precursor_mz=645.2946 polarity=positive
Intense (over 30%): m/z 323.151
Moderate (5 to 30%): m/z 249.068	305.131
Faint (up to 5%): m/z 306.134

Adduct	[2M+H]+
Formula	C18H18N4O2
Smiles	c12ncc(NC(=O)C3CCc4cccc(O)c43)cc1c(C)nn2C
Instrument	Bruker timsTOF Pro 2
Collision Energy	40 eV
Ccs	242.9
